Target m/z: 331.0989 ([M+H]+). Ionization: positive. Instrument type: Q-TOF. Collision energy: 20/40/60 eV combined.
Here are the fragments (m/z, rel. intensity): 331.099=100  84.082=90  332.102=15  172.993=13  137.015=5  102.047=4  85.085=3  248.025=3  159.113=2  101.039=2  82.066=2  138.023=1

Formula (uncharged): C15H20Cl2N2O2. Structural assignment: N1CCC(OCC(=O)NC(C)c2ccc(Cl)cc2Cl)CC1.
